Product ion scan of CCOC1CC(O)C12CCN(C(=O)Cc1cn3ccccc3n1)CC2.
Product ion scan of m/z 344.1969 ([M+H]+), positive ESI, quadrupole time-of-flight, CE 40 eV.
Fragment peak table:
93.070 | 5.8
96.081 | 2.7
105.045 | 4.2
114.091 | 2.3
122.097 | 16.6
131.061 | 100.0
140.107 | 3.8
159.056 | 41.4
168.139 | 2.0
177.066 | 6.4
186.149 | 20.9
272.140 | 10.9
300.170 | 3.8
344.197 | 15.4
